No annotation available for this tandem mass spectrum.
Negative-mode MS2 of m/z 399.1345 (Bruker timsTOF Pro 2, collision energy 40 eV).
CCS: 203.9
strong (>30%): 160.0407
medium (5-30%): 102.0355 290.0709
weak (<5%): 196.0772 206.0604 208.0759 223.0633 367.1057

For [M-H]- the neutral molecule weighs 399.1345 + 1.0073 = 400.1418.
149 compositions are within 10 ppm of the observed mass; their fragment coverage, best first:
C19H21ClN6O2 +0.8 ppm, 100%
C18H21N6O3P +1.3 ppm, 100%
C24H20N2O4 -1.3 ppm, 100%
Coverage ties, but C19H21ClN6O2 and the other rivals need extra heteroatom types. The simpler C24H20N2O4 is right (-1.3 ppm; RDBE 16).
Peak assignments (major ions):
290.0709 C17H10N2O3-, loss of C7H9O
196.0772 C13H10NO-, loss of C11H9NO3
160.0407 C9H6NO2-, loss of C15H13NO2
102.0355 C7H4N-, loss of C17H15NO4
Product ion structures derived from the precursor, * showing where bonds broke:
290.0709 *c1ccccc1C(*)NC(=O)c1ccc2c(c1)C(=O)N(C)C2=O
196.0772 *NC(c1ccccc1)c1ccccc1O*
160.0407 *c1ccc2c(c1)C(=O)N(C)C2=O
102.0355 *NC(*)c1ccccc1
The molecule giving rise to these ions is COc1ccccc1C(NC(=O)c1ccc2c(c1)C(=O)N(C)C2=O)c1ccccc1 (C24H20N2O4).
Configuration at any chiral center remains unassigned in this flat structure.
